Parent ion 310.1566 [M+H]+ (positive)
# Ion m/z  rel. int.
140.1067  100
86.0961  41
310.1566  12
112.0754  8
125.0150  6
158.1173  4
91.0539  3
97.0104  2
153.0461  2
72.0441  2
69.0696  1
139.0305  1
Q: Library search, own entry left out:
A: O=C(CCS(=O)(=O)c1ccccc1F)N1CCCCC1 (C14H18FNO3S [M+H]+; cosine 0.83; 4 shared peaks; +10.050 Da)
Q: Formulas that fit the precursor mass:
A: C17H24ClNO2 (-0.8 ppm), C15H20FN3O3 (+1.5 ppm), C11H19N9S (+2.9 ppm); 13 CHNOPSFCl formulas within 5 ppm
Q: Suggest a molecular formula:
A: C17H24ClNO2
Q: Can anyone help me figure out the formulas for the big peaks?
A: 140.1067 C8H14NO+, 112.0754 C6H10NO+, 86.0961 C5H12N+
Q: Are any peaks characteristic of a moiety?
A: 125.0150 = chlorobenzyl, 91.0539 = benzyl/tropylium
Q: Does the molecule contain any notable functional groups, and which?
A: amide; benzene ring; piperidine; aryl chloride
Q: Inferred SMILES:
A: C(CCc1ccc(Cl)cc1)OCCC(=O)N1CCCCC1
Q: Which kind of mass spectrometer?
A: Orbitrap ID-X
Q: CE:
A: NCE 30
